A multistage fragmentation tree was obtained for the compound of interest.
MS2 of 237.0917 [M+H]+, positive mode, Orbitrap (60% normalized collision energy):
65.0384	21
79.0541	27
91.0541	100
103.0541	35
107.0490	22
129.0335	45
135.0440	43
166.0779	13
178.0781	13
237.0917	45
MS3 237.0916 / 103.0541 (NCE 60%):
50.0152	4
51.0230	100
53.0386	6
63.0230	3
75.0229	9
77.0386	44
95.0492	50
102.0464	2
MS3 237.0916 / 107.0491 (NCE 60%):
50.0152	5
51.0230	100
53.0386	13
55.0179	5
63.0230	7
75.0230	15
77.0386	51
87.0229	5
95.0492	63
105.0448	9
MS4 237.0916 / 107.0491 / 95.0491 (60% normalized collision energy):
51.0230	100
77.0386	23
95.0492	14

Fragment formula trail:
C16H13O2+, minus C8H6O2 gives C8H7+
What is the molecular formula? C16H12O2
Known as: 6-Methylflavone
What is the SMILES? Cc1ccc2oc(-c3ccccc3)cc(=O)c2c1
